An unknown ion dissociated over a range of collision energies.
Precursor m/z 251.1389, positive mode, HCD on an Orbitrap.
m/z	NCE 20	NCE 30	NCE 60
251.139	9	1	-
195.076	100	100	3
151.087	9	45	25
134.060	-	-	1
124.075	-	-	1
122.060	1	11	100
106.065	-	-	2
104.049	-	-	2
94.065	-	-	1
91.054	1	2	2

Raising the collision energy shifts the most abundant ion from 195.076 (C9H11N2O3+) to 122.060 (C7H8NO+).
adduct: [M+H]+
fragments: 195.076 C9H11N2O3+, 151.087 C8H11N2O+, 122.060 C7H8NO+
formula: C13H18N2O3
smiles: CC(C)(C)OC(=O)N1CCc2[nH]c(=O)ccc2C1
